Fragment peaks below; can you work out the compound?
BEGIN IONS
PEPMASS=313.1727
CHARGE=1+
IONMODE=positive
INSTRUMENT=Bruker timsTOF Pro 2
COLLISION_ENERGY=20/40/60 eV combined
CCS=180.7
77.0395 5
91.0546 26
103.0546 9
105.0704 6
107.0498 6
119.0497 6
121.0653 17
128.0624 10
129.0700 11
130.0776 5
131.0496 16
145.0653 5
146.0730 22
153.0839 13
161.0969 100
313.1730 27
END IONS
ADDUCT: [M+H]+
NEUTRAL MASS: 312.1649
PRECURSOR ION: C16H23F2N2O2+
FRAGMENTS: 153.0839 C5H11F2N2O+, 146.0730 C10H10O+, 131.0496 C9H7O+, 129.0700 C10H9+, 128.0624 C10H8+, 121.0653 C8H9O+, 103.0546 C8H7+, 91.0546 C7H7+
FORMULA: C16H22F2N2O2
SMILES: COc1cccc(C2CC(N(C)CC(=O)NCC(F)F)C2)c1
